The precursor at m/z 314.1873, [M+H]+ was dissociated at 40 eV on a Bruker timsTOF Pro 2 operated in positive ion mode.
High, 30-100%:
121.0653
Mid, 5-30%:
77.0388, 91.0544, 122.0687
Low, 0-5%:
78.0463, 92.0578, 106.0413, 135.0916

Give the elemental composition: C18H23N3O2
What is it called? 6-{1-[(3-methoxyphenyl)methyl]-3,5-dimethyl-1H-pyrazol-4-yl}piperidin-2-one
Annotated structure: COc1cccc(Cn2nc(C)c(C3CCCC(=O)N3)c2C)c1
